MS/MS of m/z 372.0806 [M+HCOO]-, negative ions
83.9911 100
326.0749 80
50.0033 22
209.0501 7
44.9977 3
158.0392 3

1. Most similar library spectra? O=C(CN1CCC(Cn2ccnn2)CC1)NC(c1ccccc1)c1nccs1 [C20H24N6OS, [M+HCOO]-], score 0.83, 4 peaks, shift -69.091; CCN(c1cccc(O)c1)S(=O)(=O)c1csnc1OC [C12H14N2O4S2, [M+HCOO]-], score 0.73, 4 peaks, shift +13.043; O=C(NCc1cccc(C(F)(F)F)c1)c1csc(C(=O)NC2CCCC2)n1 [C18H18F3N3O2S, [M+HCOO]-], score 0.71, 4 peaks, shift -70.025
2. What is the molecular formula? C12H17N5O2S2
3. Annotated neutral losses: CH2O2 (formic acid from the adduct) to 326.0749
4. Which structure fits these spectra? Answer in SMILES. COCCc1nsc(NC(C)CNC(=O)c2ccsn2)n1
5. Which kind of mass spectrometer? Orbitrap ID-X, MSn scans merged into one pseudo-MS2
6. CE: merged NCE 15/20/40/60
